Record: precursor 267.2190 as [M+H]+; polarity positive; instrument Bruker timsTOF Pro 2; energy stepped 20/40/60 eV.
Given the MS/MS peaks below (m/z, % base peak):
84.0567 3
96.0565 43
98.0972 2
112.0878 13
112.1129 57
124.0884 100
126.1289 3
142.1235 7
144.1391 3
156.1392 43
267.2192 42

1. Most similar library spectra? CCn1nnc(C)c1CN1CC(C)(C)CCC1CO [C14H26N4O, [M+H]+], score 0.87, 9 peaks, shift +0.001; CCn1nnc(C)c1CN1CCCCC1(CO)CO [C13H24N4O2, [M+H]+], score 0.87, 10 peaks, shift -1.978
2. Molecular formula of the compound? C14H26N4O
3. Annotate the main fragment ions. 124.0884 C6H10N3+, 112.1129 C7H14N+, 96.0565 C4H6N3+
4. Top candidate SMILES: CCn1nnc(C)c1CN1C(C)CCCC1CCO
